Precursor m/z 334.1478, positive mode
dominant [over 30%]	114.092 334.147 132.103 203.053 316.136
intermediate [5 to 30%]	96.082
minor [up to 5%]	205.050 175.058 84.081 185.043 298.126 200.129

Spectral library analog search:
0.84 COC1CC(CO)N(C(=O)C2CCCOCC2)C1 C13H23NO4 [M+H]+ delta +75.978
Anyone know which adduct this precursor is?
[M+H]+
Neutral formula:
C18H23NO3S
Which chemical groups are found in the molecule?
amide; alcohol; benzene ring; piperidine; thiophene
Output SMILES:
O=C(CCCc1csc2ccccc12)N1CCCC(O)(CO)C1
Instrument:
Bruker timsTOF Pro 2
Collision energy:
20 eV
Collision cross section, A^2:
173.9
